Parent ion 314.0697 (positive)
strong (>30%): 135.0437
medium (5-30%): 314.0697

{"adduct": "[M+H]+", "neutral_mass": "313.0618", "candidate_formulas": "C11H15ClF3N3S (-1.0 ppm), C8H14Cl2FN7O (+1.1 ppm), C16H12ClN3O2 (+2.0 ppm), C11H17F2NO3S2 (+2.0 ppm), C14H17ClNO3P (-3.3 ppm); 32 CHNOPSFCl formulas within 5 ppm", "formula": "C16H12ClN3O2", "fragments": "135.0437 C8H7O2+", "diagnostic_ions": "135.0437 = methylenedioxybenzyl or methoxybenzoyl", "class": "Benzodiazines", "smiles": "Clc1ccc2ncnc(NCc3ccc4c(c3)OCO4)c2c1", "name": "MBCQ", "instrument": "Orbitrap ID-X", "collision_energy": "NCE 20%"}
